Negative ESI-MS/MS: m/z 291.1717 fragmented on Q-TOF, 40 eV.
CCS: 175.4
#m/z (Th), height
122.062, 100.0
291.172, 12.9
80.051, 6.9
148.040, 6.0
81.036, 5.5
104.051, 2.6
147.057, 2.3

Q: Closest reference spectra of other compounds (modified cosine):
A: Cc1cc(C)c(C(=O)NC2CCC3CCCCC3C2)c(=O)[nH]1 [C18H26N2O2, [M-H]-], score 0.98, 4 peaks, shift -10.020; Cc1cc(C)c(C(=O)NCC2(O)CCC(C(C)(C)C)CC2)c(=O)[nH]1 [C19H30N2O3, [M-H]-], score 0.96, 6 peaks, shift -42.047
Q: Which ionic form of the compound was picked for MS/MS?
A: [M-H]-
Q: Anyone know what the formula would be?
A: C16H24N2O3
Q: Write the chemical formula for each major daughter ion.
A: 148.040 C8H6NO2-; 122.062 C7H8NO-; 81.036 C5H5O-; 80.051 C5H6N-
Q: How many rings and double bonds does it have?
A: 6
Q: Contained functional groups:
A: amide; pyridine
Q: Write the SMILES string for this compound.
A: Cc1cc(C)c(C(=O)NC(C)CCC2CCCO2)c(=O)[nH]1
